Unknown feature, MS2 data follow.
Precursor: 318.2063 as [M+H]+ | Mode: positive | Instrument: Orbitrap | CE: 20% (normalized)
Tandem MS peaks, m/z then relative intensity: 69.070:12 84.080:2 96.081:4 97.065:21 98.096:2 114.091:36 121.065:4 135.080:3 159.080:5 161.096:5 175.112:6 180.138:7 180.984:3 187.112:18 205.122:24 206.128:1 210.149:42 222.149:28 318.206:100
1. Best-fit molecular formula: C19H27NO3
2. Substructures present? amide, methoxy, benzene ring
3. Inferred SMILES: C1CCC(C(=O)NCC2(c3ccccc3OC)CCOCC2)C1
